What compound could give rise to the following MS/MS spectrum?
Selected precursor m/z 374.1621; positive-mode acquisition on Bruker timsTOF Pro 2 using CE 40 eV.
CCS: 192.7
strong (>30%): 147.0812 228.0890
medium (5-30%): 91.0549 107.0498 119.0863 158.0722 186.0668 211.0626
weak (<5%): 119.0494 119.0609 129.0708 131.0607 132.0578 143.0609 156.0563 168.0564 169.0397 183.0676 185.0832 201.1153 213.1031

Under [M+H]+, neutral M equals 374.1621 - 1.0073 = 373.1548 Da.
Elemental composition C21H19N5O2 (+2.5 ppm, RDBE 15), picked from 74 formulas within 10 ppm.
Peak-by-peak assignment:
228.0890 C11H10N5O+, loss of C10H10O
211.0626 C11H7N4O+, loss of C10H13NO
147.0812 C10H11O+, loss of C11H9N5O
119.0863 C9H11+, loss of C12H9N5O2
107.0498 C7H7O+, loss of C14H13N5O
91.0549 C7H7+, loss of C14H13N5O2; benzyl/tropylium
Product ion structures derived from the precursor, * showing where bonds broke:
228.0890 *Nc1nc2c(cnn2-c2ccccc2)c(=O)[nH]1
211.0626 *c1nc2c(cnn2-c2ccccc2)c(=O)[nH]1
147.0812 *C1CCCOc2ccccc21
107.0498 *COc1ccccc1*
Solution: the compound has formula C21H19N5O2 and SMILES O=c1[nH]c(NC2CCCOc3ccccc32)nc2c1cnn2-c1ccccc1.
